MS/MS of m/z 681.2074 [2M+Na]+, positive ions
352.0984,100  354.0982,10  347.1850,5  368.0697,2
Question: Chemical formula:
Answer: C18H19NO3S
Question: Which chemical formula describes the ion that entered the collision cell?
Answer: C36H38N2NaO6S2+
Question: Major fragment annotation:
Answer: 352.0984 C18H19NNaO3S+
Question: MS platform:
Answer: Bruker timsTOF Pro 2
Question: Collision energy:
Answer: stepped 20/40/60 eV
Question: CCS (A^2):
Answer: 249.5
